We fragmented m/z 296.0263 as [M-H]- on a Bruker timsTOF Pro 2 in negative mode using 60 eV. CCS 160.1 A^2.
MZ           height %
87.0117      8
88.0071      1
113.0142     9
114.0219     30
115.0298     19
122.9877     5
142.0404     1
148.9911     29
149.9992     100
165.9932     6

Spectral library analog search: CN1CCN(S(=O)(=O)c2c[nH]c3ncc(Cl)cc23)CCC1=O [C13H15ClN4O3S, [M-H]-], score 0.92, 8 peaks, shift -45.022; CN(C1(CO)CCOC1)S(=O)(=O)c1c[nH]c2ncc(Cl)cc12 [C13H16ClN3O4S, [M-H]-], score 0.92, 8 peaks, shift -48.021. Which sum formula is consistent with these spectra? C12H12ClN3O2S. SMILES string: CC#CCN(C)S(=O)(=O)c1c[nH]c2ncc(Cl)cc12.
